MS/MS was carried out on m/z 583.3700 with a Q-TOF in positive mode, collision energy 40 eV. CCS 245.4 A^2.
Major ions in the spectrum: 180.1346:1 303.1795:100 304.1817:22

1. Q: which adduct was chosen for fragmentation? [2M+Na]+
2. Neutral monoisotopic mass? 280.1899
3. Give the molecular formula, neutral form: C14H24N4O2
4. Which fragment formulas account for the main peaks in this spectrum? 303.1795 C14H24N4NaO2+
